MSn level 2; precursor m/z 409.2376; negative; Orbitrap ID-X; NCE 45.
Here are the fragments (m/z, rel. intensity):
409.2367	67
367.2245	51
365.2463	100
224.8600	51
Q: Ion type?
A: [M-H]-
Q: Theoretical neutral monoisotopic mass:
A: 410.2457
Q: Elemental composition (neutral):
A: C26H34O4
Q: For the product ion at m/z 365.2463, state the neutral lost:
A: CO2
